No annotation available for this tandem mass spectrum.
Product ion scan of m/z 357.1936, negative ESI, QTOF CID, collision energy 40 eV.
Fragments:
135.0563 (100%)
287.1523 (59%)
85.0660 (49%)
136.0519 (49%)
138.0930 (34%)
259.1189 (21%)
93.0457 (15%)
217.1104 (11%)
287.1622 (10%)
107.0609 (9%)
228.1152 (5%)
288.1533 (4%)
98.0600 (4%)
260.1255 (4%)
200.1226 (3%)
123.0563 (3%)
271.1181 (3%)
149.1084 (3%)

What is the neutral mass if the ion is [M-H]-? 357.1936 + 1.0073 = 358.2009 Da.
Elemental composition C19H26N4O3 (+1.1 ppm, RDBE 9), picked from 45 formulas within 10 ppm.
Here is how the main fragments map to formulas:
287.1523 C15H19N4O2-, loss of C4H6O
259.1189 C13H15N4O2-, loss of C6H10O
138.0930 C8H12NO-, loss of C11H13N3O2
136.0519 C6H6N3O-, loss of C13H19NO2
135.0563 C7H7N2O-, loss of C12H18N2O2
93.0457 C5H5N2-, loss of C14H20N2O3
85.0660 C5H9O-, loss of C14H16N4O2
The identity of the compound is Cc1cnc(C(=O)N2CCC(NC(=O)CC3(O)CCC3)C23CCC3)cn1, formula C19H26N4O3.
Isomers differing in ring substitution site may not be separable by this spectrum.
